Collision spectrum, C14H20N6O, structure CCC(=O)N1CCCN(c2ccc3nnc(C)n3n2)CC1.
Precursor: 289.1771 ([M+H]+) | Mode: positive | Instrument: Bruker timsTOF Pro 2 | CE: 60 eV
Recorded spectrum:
HIGH: [135.068 [C6H7N4+] 162.078 [C7H8N5+] 176.094 [C8H10N5+]]
MID: [190.110 [C9H12N5+] 134.063 150.078 [C6H8N5+] 107.061 [C6H7N2+] 149.070]
CCS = 162.6
